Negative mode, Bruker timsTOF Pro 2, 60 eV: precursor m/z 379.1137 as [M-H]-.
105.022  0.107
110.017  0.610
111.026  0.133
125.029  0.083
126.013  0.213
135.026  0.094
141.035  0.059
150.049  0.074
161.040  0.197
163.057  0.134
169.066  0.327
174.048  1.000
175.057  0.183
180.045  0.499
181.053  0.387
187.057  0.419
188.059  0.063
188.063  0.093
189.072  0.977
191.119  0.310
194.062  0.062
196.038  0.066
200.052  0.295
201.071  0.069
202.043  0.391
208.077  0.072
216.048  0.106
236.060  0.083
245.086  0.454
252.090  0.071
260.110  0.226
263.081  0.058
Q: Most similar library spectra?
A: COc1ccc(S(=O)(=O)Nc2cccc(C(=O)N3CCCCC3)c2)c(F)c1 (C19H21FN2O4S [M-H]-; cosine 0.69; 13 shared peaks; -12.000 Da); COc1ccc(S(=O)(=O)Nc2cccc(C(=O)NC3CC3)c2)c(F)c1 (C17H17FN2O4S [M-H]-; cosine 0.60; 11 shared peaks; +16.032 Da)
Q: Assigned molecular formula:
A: C18H21FN2O4S
Q: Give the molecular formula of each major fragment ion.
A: 216.048 C12H10NOS-; 191.119 C11H15N2O-; 141.035 C10H5O-; 111.026 C6H4FO-
Q: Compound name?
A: N,N-diethyl-3-(2-fluoro-4-methoxybenzenesulfonamido)benzamide
Q: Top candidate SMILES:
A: c1(NS(=O)(=O)c2ccc(OC)cc2F)cccc(C(=O)N(CC)CC)c1
